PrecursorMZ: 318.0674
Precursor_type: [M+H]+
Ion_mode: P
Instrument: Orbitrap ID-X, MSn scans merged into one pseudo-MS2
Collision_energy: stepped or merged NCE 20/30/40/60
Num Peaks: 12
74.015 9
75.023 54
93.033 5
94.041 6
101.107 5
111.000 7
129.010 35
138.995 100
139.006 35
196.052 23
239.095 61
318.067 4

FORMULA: C12H16ClN3O3S
SMILES: NS(=O)(=O)N1CCCN(C(=O)c2ccc(Cl)cc2)CC1
